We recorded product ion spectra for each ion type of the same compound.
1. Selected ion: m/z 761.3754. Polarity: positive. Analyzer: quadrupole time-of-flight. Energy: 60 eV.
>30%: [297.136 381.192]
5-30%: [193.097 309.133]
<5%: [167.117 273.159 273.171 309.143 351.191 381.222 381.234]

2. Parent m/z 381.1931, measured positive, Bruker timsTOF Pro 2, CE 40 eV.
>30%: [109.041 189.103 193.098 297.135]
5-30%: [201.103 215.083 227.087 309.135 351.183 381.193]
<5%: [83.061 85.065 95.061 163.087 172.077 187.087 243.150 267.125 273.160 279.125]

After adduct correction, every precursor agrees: 380.1841 from 761.3754 as [2M+H]+, 380.1858 from 381.1931 as [M+H]+.
Q: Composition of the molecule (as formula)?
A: C21H24N4O3
Q: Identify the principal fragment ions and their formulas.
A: from the [M+H]+ precursor, 309.135 C17H17N4O2+, 297.135 C16H17N4O2+, 193.098 C10H13N2O2+, 189.103 C11H13N2O+, 109.041 C5H5N2O+
Q: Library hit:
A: N-[3-(4,5-dimethyl-1,3-oxazol-2-yl)phenyl]-5-methyl-1-(oxan-4-yl)-1H-pyrazole-4-carboxamide
Q: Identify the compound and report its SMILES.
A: c1(C(=O)Nc2cccc(-c3nc(C)c(C)o3)c2)cnn(C2CCOCC2)c1C
